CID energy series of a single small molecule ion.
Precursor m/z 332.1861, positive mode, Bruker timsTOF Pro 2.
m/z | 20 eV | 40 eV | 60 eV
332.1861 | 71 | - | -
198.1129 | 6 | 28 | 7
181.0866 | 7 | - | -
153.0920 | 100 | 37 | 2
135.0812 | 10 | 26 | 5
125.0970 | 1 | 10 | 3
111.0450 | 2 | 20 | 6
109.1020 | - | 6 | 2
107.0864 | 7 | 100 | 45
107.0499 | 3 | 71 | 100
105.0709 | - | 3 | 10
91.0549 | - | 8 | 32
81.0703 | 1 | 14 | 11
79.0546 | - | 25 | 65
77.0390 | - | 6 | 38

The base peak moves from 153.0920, C9H13O2+, at the lowest energy to 107.0499, C7H7O+, at the highest.
1. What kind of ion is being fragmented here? [M+H]+
2. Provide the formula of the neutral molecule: C19H25NO4
3. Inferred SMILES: c1(O)cccc(CC(C)NC(=O)C23CCC(C(=O)O)(CC2)CC3)c1
